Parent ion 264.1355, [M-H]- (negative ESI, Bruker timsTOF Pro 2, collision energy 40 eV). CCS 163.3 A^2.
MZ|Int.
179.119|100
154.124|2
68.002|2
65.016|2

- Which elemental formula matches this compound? C13H19N3O3
- Deduced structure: CC1(C(=O)Nc2cc(C(=O)O)[nH]n2)CCCCCC1
